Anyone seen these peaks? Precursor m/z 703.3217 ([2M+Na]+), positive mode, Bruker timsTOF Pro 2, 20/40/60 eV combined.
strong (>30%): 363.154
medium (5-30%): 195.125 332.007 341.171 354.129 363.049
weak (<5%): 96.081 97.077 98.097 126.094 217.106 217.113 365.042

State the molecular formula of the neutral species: C17H20N6O2. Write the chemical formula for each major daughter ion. 363.154 C17H20N6NaO2+; 217.106 C9H14N4NaO+; 195.125 C9H15N4O+. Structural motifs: alcohol, tertiary amine, benzene ring, piperidine. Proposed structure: OC1(Cn2ccnn2)CCCN(Cc2nc(-c3ccccc3)no2)C1. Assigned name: 1-[(3-phenyl-1,2,4-oxadiazol-5-yl)methyl]-3-[(1H-1,2,3-triazol-1-yl)methyl]piperidin-3-ol.
